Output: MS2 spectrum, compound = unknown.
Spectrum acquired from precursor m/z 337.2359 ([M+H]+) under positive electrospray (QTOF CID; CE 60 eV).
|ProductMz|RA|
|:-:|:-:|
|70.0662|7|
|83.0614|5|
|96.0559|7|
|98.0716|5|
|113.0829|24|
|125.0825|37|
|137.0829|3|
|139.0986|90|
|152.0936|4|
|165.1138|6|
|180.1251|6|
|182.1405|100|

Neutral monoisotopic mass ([M+H]+): 337.2359 - 1.0073 = 336.2286 Da
18 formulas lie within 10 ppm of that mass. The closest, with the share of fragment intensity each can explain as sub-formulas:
C16H28N6O2 +3.7 ppm, 100%
C11H26F2N10 -7.1 ppm, 94%
C21H28N4 -8.2 ppm, 62%
C16H28N6O2 is favoured by the fragmentation data (+3.7 ppm; RDBE 6).
Fragment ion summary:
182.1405 C8H16N5+, loss of C8H13NO2
139.0986 C6H11N4+, loss of C10H18N2O2
125.0825 C5H9N4+, loss of C11H20N2O2
113.0829 C4H9N4+, loss of C12H20N2O2
70.0662 C4H8N+, loss of C12H21N5O2
Substructures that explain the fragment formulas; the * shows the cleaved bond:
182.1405 *N1CCN(c2nnc(C)n2C)CC1
113.0829 *N(*)c1nnc(C)n1C
The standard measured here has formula C16H28N6O2 and structure Cc1nnc(N2CCN(C(=O)C(C)NC(=O)C(C)(C)C)CC2)n1C.
